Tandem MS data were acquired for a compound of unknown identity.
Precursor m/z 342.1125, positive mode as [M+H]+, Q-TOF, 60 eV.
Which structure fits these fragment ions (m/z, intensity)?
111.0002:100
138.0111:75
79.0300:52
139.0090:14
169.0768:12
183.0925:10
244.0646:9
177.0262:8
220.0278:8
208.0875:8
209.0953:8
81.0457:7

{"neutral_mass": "341.1043", "precursor_ion": "C17H17ClN5O+", "fragments": "244.0646 C13H11ClN3+; 220.0278 C10H7ClN3O+; 208.0875 C13H10N3+; 183.0925 C12H11N2+; 169.0768 C11H9N2+; 111.0002 C6H4Cl+; 81.0457 C4H5N2+", "formula": "C17H16ClN5O", "rdbe": "12", "groups": "amide; benzene ring; pyrazole; aryl chloride", "smiles": "CC(C)c1c(NC(=O)c2cnccn2)cnn1-c1ccc(Cl)cc1"}
